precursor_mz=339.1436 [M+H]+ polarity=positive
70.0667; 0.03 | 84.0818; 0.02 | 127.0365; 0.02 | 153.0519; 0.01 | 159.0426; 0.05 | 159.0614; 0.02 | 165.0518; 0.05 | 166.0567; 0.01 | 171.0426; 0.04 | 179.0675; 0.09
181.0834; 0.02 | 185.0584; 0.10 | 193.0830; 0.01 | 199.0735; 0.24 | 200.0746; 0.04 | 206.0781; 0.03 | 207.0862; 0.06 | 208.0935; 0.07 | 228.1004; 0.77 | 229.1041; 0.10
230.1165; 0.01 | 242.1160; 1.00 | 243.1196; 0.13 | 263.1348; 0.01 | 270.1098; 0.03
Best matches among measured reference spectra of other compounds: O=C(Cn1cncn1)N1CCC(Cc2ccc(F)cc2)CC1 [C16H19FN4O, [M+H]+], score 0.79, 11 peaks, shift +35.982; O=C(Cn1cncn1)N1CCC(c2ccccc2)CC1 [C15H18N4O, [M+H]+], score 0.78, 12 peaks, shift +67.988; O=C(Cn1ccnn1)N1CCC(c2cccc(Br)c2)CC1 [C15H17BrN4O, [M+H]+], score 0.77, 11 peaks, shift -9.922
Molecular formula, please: C16H17F3N4O
Formula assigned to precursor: C16H18F3N4O+
What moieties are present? amide; benzene ring; piperidine; trifluoromethyl
Compound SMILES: O=C(Cn1ccnn1)N1CCC(c2ccc(C(F)(F)F)cc2)CC1
Instrument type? Bruker timsTOF Pro 2
Which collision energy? 40 eV
CCS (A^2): 186.6
